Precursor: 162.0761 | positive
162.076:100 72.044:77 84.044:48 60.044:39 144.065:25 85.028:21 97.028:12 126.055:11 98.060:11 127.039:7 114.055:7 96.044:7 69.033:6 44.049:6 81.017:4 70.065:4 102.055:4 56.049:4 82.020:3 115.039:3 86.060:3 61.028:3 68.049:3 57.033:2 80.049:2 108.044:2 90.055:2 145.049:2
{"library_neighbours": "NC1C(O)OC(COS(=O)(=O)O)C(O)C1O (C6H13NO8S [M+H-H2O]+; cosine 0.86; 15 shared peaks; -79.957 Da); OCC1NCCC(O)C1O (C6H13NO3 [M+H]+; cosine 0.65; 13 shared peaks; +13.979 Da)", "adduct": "[M+H-H2O]+", "formula": "C6H13NO5", "fragments": "144.065 C6H10NO3+; 85.028 C4H5O2+; 84.044 C4H6NO+; 72.044 C3H6NO+; 60.044 C2H6NO+", "neutral_losses": "H2O (water) to 144.065", "class": "Organooxygen compounds / Carbohydrates and carbohydrate conjugates", "np_class": "Carbohydrates / Aminosugars and aminoglycosides / Aminosugars", "smiles": "NC(C=O)C(O)C(O)C(O)CO", "name": "2-Amino-2-deoxymannose", "instrument": "Orbitrap ID-X", "collision_energy": "NCE 20%"}
